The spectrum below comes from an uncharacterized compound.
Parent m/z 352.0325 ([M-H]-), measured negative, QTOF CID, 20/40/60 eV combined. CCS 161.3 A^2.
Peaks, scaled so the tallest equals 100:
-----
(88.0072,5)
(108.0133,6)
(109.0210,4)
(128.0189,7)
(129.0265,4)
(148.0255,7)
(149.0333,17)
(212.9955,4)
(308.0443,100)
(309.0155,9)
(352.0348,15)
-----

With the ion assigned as [M-H]-, the free molecule has mass 352.0325 + 1.0073 = 353.0398.
Mass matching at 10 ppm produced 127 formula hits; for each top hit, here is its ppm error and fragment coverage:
C14H13FN3O3PS -0.4 ppm, 100%
C13H9F2N5O3S +1.0 ppm, 100%
C12H11ClF3N3O4 +2.1 ppm, 100%
C10H10F3N5O4S -2.2 ppm, 100%
C11H11F3N3O5P +2.6 ppm, 100%
Fragment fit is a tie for C10H10F3N5O4S and C13H9F2N5O3S. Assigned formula C10H10F3N5O4S (-2.2 ppm, RDBE 7).
With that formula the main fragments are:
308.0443 C9H9F3N5O2S-, loss of carbon dioxide (CO2)
212.9955 C5H4F3N2O2S-, loss of C5H5N3O2
149.0333 C5H4F3N2-, loss of C5H5N3O4S
129.0265 C5H3F2N2-, loss of C5H6FN3O4S
109.0210 C5H2FN2-, loss of C5H7F2N3O4S
88.0072 C5N2-, loss of C5H9F3N3O4S
Annotated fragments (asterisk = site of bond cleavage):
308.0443 *c1c(NS(=O)(=O)c2cnn(CC(F)(F)F)c2)cnn1C
212.9955 *S(=O)(=O)c1cnn(CC(F)(F)F)c1
149.0333 *c1cnn(CC(F)(F)F)c1
The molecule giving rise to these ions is Cn1ncc(NS(=O)(=O)c2cnn(CC(F)(F)F)c2)c1C(=O)O (C10H10F3N5O4S).
